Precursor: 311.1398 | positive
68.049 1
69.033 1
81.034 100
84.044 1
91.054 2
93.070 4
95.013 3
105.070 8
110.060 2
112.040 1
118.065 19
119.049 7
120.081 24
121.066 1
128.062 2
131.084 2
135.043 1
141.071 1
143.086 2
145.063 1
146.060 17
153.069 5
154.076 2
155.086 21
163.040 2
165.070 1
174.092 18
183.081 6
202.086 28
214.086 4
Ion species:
[M+H-CH3OH]+
What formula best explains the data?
C19H22N2O4
Annotate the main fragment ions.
202.086 C12H12NO2+; 120.081 C8H10N+; 81.034 C5H5O+
What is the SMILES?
COCc1ccccc1CNC(=O)C1CC(=O)N(Cc2ccco2)C1
MS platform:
Bruker timsTOF Pro 2
Energy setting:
40 eV
Collision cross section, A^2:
167.7
